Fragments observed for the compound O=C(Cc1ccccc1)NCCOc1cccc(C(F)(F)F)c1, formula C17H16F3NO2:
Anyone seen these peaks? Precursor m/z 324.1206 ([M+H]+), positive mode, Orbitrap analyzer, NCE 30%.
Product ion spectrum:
mz, intensity
44.049, 0.440
91.054, 0.920
143.030, 0.040
162.091, 0.382
186.072, 0.034
206.078, 1.000
264.102, 0.033
284.108, 0.070
